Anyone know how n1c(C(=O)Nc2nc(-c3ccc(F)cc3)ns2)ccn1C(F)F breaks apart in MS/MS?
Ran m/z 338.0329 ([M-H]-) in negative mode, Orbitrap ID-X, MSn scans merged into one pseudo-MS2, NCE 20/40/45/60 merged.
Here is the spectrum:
41.0144	5
50.0034	12
67.0301	9
77.0143	6
135.0311	18
165.0216	7
185.0277	86
338.0321	100
